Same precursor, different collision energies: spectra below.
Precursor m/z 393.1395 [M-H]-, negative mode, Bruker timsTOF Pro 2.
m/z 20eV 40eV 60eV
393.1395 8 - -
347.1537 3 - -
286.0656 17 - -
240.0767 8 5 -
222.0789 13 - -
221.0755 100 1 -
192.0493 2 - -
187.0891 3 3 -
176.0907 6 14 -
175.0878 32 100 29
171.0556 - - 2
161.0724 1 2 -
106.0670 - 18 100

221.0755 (C11H13N2OS-) dominates at low energy and 106.0670 (C7H8N-) at high energy.
{"fragments": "286.0656 C14H12N3O2S-, 221.0755 C11H13N2OS-, 175.0878 C10H11N2O-, 106.0670 C7H8N-", "formula": "C21H22N4O2S", "smiles": "Cc1cccc(NC(=O)C2CSCN2C(=O)Cc2cn3cccc(C)c3n2)c1", "name": "3-(2-{8-methylimidazo[1,2-a]pyridin-2-yl}acetyl)-N-(3-methylphenyl)-1,3-thiazolidine-4-carboxamide"}
